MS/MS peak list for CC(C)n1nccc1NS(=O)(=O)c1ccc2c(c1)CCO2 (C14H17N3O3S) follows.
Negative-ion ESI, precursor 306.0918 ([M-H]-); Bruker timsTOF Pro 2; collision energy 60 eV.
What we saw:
strong (>30%): 119.0505 [C8H7O-] 183.0127 [C8H7O3S-]
medium (5-30%): 63.9638 [O2S-] 82.0415 [C3H4N3-] 108.0574 [C5H6N3-] 135.0449 144.0453 262.0303 [C11H8N3O3S-]
Ion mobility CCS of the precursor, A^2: 171.6
